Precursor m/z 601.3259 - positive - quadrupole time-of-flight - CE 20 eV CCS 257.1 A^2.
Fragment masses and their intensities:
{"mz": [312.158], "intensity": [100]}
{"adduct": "[2M+Na]+", "neutral_mass": "289.1678", "formula": "C17H23NO3", "precursor_ion": "C34H46N2NaO6+", "fragments": "312.158 C17H23NNaO3+", "rdbe": "7"}
